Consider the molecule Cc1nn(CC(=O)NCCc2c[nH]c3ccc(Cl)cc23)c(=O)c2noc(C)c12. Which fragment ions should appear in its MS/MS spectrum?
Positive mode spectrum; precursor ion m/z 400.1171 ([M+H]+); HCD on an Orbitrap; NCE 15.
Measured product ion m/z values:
strong (>30%): 206.0562
medium (5-30%): 178.0613 400.1173 178.0423
weak (<5%): 195.0686
